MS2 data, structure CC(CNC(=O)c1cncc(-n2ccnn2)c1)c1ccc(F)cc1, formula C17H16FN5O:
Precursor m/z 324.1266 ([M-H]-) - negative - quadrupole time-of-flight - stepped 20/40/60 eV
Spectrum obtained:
145.0519=100 (C7H5N4-)
324.1269=61 (C17H15FN5O-)
117.0458=23 (C7H5N2-)
276.1121=12
90.0346=12 (C6H4N-)
296.1202=7
172.0503=6
115.0302=5 (C7H3N2-)
188.0110=4
174.1018=3
197.0257=3
Ion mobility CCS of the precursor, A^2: 186.3
